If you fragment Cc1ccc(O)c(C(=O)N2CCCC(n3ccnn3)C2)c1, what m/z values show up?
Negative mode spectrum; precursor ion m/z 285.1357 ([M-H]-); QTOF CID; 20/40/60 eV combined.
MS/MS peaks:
**HIGH, over 30%** 68.0262,216.1032,285.1360
**MID, 5 to 30%** 107.0501
Collision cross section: 167.1
